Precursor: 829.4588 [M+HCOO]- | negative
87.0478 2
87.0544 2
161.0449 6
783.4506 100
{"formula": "C41H68O14", "neutral_losses": "CH2O2 (formic acid from the adduct) to 783.4506", "rdbe": "8", "class": "Steroids and steroid derivatives / Steroidal glycosides", "name": "Astragaloside III", "smiles": "CC12CCC34CC35CCC(OC3OCC(O)C(O)C3OC3OC(CO)C(O)C(O)C3O)C(C)(C)C5C(O)CC4C1(C)CC(O)C2C1(C)CCC(C(C)(C)O)O1", "instrument": "Orbitrap ID-X", "collision_energy": "20% (normalized)"}
